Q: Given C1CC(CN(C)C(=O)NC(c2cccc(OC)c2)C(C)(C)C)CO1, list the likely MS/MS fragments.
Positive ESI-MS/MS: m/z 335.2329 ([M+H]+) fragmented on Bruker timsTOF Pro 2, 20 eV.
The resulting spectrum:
major, over 30% at m/z 116.1076, 335.2330.
moderate, 5 to 30% at m/z 159.1136, 177.1279.
minor, up to 5% at m/z 121.0658, 135.0815.
